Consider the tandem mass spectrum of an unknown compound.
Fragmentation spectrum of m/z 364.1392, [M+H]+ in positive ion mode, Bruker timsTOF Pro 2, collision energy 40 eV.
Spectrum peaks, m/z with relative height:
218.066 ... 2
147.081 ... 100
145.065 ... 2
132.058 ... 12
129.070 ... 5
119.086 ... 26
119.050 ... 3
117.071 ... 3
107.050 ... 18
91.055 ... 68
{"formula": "C17H16F3N5O", "smiles": "Cc1cc(NCC2CCOc3ccccc32)n2nc(C(F)(F)F)nc2n1"}
